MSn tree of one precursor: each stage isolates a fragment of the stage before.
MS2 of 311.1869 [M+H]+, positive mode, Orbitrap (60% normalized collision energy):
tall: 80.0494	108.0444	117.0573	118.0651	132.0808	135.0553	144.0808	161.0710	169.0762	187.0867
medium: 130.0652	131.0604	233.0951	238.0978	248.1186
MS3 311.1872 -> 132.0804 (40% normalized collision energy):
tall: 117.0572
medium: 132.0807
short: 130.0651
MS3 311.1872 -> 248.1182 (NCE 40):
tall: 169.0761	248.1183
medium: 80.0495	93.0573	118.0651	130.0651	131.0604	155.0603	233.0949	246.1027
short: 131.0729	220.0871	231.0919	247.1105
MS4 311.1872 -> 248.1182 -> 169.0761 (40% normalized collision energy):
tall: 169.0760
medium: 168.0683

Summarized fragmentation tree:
C18H23N4O+ -(C9H13N3O)-> C9H10N+
C18H23N4O+ -(C2H9NO)-> C16H14N3+ -(C5H5N)-> C11H9N2+
Anyone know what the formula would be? C18H22N4O
Structure, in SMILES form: CN(C)C(=O)c1cccnc1N1CCC(c2ccccn2)CC1
